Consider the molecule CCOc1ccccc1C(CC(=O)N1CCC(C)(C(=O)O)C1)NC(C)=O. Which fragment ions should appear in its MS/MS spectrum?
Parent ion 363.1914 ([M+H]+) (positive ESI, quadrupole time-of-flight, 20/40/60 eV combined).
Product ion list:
363.1930:19[C19H27N2O5+] 304.1552:22[C17H22NO4+] 262.1443:14[C15H20NO3+] 234.1129:16[C13H16NO3+] 192.1026:39[C11H14NO2+] 175.0758:7[C11H11O2+] 156.0662:76[C7H10NO3+] 150.0923:37[C9H12NO+] 147.0451:23[C9H7O2+] 130.0868:7[C6H12NO2+] 128.0715:100[C6H10NO2+] 84.0818:37[C5H10N+]
CCS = 188.0
